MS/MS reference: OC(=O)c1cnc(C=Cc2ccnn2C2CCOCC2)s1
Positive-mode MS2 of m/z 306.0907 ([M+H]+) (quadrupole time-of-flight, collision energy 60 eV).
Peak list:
77.0394   296; 92.0504   583; 98.0066   322; 104.0504   271; 105.0451   331; 109.0114   338; 117.0577   621; 123.0139   322; 124.0221   398; 132.0564   315; 149.0280   1000; 150.0358   368
